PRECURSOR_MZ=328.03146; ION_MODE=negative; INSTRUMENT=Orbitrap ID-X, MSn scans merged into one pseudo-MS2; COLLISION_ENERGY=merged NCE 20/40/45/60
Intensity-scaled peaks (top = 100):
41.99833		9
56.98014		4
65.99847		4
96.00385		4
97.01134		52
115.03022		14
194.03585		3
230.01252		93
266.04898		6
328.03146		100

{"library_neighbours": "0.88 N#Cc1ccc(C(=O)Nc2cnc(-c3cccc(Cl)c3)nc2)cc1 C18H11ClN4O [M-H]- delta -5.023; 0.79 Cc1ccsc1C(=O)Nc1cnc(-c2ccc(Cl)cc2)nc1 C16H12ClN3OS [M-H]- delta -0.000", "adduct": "[M-H]-", "neutral_mass": "329.0390", "candidate_formulas": "C12H2F3N9 (+0.6 ppm), C16H12ClN3OS (-0.7 ppm), C8H15F4NO4S2 (+2.7 ppm), C9H3F4N9O (-2.8 ppm), C9H9ClFN9S (+4.0 ppm); 42 CHNOPSFCl formulas within 5 ppm", "formula": "C16H12ClN3OS", "fragments": "230.01252 C11H5ClN3O-, 194.03585 C11H4N3O-, 97.01134 C5H5S-, 96.00385 C5H4S-, 41.99833 CNO-", "rdbe": "12", "name": "N-[2-(3-chlorophenyl)pyrimidin-5-yl]-5-methylthiophene-2-carboxamide", "smiles": "Cc1ccc(C(=O)Nc2cnc(-c3cccc(Cl)c3)nc2)s1"}
